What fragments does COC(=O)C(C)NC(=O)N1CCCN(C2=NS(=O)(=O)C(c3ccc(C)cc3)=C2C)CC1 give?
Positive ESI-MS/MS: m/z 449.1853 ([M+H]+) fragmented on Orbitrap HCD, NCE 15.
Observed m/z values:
TALL (>30%): 389.1637 | MEDIUM (5-30%): 320.1426, 417.1588, 449.1845 | SHORT (<5%): 346.1217
